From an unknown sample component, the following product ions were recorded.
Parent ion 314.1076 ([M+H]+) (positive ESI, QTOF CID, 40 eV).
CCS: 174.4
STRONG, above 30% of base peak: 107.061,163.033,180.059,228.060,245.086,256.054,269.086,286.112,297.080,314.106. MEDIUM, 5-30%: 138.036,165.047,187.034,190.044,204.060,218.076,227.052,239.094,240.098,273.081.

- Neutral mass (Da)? 313.0997
- Parent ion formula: C15H16N5OS+
- Exercise: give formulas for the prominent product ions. 297.080 C15H13N4OS+; 286.112 C14H16N5S+; 204.060 C10H10N3S+; 190.044 C9H8N3S+; 180.059 C8H10N3S+; 165.047 C8H9N2S+; 163.033 C8H7N2S+; 107.061 C6H7N2+
- Note: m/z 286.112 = C14H16N5S+
- Which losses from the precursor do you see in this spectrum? H3N (ammonia) to 297.080, CO (carbon monoxide) to 286.112
- Elemental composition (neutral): C15H15N5OS
- RDBE: 11
- Identify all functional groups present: phenol; aniline nitrogen; thiophene; pyrimidine
- Connectivity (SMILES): Cc1nc(O)c2c(n1)CN(c1nc(C)nc3scc(C)c13)C2
